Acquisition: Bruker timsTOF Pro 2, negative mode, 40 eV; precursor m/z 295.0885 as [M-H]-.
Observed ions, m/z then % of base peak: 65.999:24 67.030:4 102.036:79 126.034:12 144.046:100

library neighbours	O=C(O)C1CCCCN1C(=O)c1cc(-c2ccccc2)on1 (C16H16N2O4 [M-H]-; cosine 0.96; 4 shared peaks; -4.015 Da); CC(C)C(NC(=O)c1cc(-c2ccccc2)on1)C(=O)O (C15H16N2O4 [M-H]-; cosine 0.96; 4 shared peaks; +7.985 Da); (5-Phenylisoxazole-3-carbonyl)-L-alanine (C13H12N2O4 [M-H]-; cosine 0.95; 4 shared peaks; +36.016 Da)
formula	C17H13FN2O2
fragments	144.046 C9H6NO-, 126.034 C9H4N-, 67.030 C3H3N2-
smiles	O=C(NCc1ncc(-c2ccccc2)o1)c1cccc(F)c1
